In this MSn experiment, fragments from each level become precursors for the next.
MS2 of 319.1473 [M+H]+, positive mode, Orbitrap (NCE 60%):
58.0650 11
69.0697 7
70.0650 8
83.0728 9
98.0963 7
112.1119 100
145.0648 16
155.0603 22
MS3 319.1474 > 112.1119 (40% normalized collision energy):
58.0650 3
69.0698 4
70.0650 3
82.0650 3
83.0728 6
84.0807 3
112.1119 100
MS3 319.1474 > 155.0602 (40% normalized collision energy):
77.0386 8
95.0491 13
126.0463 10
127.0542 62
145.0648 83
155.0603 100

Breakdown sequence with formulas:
C17H23N2O2S+ -(C10H9NO2S)-> C7H14N+
- What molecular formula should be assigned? C17H22N2O2S
- Output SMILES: CN1CCC(CNS(=O)(=O)c2cccc3ccccc23)CC1
